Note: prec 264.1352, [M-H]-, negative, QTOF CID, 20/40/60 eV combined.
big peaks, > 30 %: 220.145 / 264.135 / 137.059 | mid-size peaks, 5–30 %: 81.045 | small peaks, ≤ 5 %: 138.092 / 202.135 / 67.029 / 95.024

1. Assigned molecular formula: C13H19N3O3
2. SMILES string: Cn1cncc1C(=O)N(CC(=O)O)C1CCCCC1
3. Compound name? 2-[N-cyclohexyl-1-(1-methyl-1H-imidazol-5-yl)formamido]acetic acid
